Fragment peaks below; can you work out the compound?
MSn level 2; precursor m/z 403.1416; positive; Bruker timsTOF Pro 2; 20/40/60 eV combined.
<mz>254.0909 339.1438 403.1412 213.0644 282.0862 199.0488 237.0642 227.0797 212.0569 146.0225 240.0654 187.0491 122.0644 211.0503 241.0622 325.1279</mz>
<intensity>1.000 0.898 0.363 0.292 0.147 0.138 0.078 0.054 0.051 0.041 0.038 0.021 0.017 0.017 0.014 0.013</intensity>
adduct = [M+H]+
formula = C17H21F3N4O2S
groups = amide; pyridine; pyrazole; trifluoromethyl
smiles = Cc1nn(-c2ccc(C(F)(F)F)cn2)c(C)c1CC(=O)NCC(C)S(C)=O
